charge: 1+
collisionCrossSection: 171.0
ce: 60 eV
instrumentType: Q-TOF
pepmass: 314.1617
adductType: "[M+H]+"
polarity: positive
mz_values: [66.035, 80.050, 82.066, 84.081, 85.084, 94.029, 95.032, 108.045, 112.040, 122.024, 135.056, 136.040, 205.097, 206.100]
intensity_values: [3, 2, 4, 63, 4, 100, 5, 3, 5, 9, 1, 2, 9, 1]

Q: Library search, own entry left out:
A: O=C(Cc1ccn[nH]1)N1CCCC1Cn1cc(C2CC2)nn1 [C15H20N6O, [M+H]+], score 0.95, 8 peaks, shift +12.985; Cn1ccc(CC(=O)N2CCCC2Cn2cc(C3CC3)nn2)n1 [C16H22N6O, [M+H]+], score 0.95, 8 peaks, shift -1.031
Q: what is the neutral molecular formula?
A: C16H19N5O2
Q: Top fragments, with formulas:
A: 122.024 C6H4NO2+, 94.029 C5H4NO+, 84.081 C5H10N+
Q: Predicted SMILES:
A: O=C(c1ncccc1O)N1CCCC1Cn1cc(C2CC2)nn1
Q: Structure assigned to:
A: 2-[(2S)-2-[(4-cyclopropyl-1H-1,2,3-triazol-1-yl)methyl]pyrrolidine-1-carbonyl]pyridin-3-ol
